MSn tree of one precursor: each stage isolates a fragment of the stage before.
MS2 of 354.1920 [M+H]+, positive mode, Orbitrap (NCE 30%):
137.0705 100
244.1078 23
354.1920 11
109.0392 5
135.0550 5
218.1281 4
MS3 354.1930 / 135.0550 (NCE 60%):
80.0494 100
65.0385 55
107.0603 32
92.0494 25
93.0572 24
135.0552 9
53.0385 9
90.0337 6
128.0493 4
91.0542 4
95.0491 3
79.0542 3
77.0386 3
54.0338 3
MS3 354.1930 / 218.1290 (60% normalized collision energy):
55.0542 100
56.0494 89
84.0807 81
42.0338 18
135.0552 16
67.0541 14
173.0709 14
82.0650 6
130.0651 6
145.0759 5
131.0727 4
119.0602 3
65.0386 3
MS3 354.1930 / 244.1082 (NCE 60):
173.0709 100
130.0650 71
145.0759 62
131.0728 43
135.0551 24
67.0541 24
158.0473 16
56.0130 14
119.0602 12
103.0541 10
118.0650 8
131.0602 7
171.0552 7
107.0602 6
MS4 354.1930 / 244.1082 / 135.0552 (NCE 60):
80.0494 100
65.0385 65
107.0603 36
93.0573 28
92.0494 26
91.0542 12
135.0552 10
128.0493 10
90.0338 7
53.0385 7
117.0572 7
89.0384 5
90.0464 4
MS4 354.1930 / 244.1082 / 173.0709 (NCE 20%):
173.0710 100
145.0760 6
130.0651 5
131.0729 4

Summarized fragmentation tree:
C19H24N5O2+, minus C12H17N3O gives C7H7N2O+
C19H24N5O2+, minus C7H8N2O gives C12H16N3O+
C19H24N5O2+, minus C6H10N2 gives C13H14N3O2+, minus C6H7NO gives C7H7N2O+
C19H24N5O2+, minus C6H10N2 gives C13H14N3O2+, minus C3H5NO gives C10H9N2O+
formula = C19H23N5O2
smiles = CCn1nc(C)cc1C(=O)N1CCC(n2c(=O)[nH]c3ccccc32)CC1
